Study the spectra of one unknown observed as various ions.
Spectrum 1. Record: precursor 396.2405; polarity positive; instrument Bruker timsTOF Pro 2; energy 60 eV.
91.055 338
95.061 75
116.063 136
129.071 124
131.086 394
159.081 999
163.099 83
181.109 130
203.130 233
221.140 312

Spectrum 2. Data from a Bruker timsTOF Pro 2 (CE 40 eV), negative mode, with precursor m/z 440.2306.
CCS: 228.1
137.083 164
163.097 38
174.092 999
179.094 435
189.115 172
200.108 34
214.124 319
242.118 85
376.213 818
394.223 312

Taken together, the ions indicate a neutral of 395.2332 from 396.2405 as [M+H]+; 395.2324 from 440.2306 as [M+HCOO]-.
FORMULA: C22H29N5O2
FRAGMENTS: from the [M+HCOO]- precursor, 394.223 C22H28N5O2-, 376.213 C22H26N5O-, 214.124 C14H16NO-, 179.094 C8H11N4O-, 174.092 C11H12NO-
SMILES: CN(C)c1cc(N2CC(O)CC2CNC(=O)c2ccc3c(c2)CCCC3)ncn1
